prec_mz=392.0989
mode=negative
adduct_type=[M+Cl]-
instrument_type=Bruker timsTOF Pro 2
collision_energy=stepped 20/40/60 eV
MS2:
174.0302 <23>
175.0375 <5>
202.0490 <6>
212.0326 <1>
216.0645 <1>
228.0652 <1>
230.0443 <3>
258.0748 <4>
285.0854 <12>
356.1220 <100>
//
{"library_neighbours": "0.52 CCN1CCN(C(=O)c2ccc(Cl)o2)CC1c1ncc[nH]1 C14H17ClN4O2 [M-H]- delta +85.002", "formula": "C16H18F3N3O3", "precursor_ion": "C16H18ClF3N3O3-", "fragments": "356.1220 C16H17F3N3O3-; 258.0748 C12H11F3NO2-; 230.0443 C10H7F3NO2-; 202.0490 C9H7F3NO-; 175.0375 C8H6F3O-", "neutral_losses": "ClH (hydrogen chloride) to 356.1220", "smiles": "CCc1nnc(C2CN(Cc3cc(O)cc(C(F)(F)F)c3)CCO2)o1"}
